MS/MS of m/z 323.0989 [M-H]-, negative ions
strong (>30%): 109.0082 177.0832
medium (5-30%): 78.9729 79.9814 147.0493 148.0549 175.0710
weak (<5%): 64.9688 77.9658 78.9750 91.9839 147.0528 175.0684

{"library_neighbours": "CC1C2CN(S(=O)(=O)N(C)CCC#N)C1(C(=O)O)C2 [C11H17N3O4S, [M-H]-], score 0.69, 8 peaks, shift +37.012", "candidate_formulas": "C9H20F3N2O5P (-0.1 ppm), C14H17FN4O2S (+1.7 ppm), C19H14F2N2O (-3.8 ppm), C12H16F4N4S (+9.2 ppm); 62 CHNOPSFCl formulas within 10 ppm", "formula": "C14H17FN4O2S", "fragments": "177.0832 C10H10FN2-; 148.0549 C4H10N3OS-; 109.0082 C9H-; 79.9814 H2NO2S-; 78.9729 HNO2S-", "groups": "nitrile, sulfonamide, benzene ring, indole, aryl fluoride", "smiles": "c12cc(F)ccc1c(CCNS(=O)(=O)N(C)CCC#N)c[nH]2", "instrument": "Bruker timsTOF Pro 2", "collision_energy": "40 eV", "ccs": "177.4"}
